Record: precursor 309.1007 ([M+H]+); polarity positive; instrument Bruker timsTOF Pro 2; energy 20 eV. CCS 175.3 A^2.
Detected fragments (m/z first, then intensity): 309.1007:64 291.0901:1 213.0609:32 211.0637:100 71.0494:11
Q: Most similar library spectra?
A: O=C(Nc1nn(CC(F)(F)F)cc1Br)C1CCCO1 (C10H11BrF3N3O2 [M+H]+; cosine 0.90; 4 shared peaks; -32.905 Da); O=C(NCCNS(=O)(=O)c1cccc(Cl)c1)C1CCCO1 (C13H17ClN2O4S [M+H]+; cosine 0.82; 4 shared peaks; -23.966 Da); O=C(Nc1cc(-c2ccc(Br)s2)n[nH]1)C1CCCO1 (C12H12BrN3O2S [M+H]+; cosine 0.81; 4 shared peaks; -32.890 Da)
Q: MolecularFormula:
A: C15H17ClN2O3
Q: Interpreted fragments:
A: 211.0637 C10H12ClN2O+, 71.0494 C4H7O+
Q: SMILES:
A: O=C(Nc1ccc(N2CCCC2=O)c(Cl)c1)C1CCCO1
